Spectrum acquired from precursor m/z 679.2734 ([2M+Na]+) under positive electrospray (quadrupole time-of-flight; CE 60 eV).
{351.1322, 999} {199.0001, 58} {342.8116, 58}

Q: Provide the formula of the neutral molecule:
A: C18H20N2O4
Q: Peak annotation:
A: 351.1322 C18H20N2NaO4+, 199.0001 C9H4NaO4+
Q: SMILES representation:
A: CCCC(NC(=O)c1cccc(OCc2cccnc2)c1)C(=O)O
Q: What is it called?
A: 2-({3-[(pyridin-3-yl)methoxy]phenyl}formamido)pentanoic acid
